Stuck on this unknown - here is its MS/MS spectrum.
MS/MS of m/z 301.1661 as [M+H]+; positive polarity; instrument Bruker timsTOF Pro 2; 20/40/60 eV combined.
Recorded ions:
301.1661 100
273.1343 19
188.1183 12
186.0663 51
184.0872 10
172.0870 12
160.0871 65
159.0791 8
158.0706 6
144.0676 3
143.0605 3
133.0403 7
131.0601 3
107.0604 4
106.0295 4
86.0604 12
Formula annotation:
C16H20N4O2
Resolved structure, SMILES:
O=C(Nc1ccc2[nH]c(C3CCC3)nc2c1)C1CNCCO1
